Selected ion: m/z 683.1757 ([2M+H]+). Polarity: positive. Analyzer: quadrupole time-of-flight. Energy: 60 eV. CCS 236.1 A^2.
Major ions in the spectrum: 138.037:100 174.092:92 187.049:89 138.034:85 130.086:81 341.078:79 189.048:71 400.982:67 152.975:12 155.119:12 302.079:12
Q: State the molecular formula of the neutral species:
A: C14H16FN3O4S
Q: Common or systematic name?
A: 3-fluoro-4-[1-(2-methylpropyl)-1H-imidazole-4-sulfonamido]benzoic acid
Q: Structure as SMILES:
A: CC(C)Cn1cnc(S(=O)(=O)Nc2ccc(C(=O)O)cc2F)c1
